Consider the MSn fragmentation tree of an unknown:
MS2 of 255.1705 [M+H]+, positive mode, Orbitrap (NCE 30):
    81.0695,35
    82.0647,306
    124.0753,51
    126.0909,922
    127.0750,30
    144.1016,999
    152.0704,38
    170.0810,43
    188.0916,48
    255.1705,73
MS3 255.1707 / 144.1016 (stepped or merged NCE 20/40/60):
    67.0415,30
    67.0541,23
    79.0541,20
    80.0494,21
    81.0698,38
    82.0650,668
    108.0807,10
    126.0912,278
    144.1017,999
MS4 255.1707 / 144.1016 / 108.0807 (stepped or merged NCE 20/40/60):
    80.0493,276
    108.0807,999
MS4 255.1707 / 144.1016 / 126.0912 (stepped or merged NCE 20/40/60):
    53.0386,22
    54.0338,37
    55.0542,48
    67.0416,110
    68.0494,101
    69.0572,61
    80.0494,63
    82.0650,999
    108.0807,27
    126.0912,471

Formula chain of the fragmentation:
C13H23N2O3+, minus C6H9NO gives C7H14NO2+, minus H4O2 gives C7H10N+
C13H23N2O3+, minus C6H9NO gives C7H14NO2+, minus H2O gives C7H12NO+
FORMULA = C13H22N2O3
SMILES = O=C(O)CCC1CCN(C(=O)NC2CCCC2)C1
